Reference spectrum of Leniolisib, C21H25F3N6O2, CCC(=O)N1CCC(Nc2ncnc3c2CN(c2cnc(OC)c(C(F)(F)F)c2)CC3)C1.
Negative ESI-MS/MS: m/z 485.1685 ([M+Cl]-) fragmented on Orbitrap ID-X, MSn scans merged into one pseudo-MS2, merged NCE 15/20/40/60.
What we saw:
1) 485.1673|340
2) 449.1903|999 "C21H24F3N6O2-"
3) 245.1399|359 "C13H17N4O-"
4) 189.1140|169 "C10H13N4-"
5) 179.0823|23
6) 176.0198|51
7) 172.0877|42 "C10H10N3-"
8) 160.0877|152 "C9H10N3-"
9) 158.0721|27 "C9H8N3-"
10) 112.9852|73
11) 72.0452|86 "C3H6NO-"
12) 68.9955|158 "CF3-"
